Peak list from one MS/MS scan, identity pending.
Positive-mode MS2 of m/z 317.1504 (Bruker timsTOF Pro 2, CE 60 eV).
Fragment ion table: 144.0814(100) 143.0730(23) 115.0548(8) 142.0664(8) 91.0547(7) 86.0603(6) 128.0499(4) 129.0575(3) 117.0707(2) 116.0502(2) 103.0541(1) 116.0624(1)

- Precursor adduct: [M+H]+
- Deduce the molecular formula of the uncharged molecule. C17H20N2O4
- Output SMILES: Cc1ccc2[nH]cc(CCC(=O)N3CCOC(C(=O)O)C3)c2c1
